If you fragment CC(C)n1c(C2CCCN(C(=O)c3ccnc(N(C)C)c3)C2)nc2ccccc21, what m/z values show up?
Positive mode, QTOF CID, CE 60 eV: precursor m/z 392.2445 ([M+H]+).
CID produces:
# dominant [over 30%]
121.076	94.065
# intermediate [5 to 30%]
185.108	170.084	149.072	80.049	79.042
# minor [up to 5%]
169.076	145.076	78.034
